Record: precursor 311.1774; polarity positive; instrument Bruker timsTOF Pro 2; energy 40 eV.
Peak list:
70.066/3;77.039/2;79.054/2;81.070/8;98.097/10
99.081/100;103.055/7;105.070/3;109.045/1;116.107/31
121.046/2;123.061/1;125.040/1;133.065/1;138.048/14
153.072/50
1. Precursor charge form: [M+H]+
2. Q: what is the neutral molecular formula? C16H23FN2O3
3. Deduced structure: COc1cc(C(C)NC(=O)NC(C)C2CCCO2)ccc1F
